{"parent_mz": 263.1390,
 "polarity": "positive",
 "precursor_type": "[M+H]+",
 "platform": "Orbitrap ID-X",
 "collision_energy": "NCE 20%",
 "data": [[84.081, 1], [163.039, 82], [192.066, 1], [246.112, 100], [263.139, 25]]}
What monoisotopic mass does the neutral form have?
262.1317
Can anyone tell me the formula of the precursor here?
C14H19N2O3+
Peak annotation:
246.112 C14H16NO3+; 163.039 C9H7O3+
What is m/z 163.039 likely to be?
C9H7O3+
Precursor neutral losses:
H3N (ammonia) to 246.112
Proposed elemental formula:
C14H18N2O3
Note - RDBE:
7
Substructure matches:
ester; amide; methoxy; primary amine; benzene ring; piperidine
Suggested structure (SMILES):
COC(=O)c1ccc(C(=O)N2CCC(N)CC2)cc1
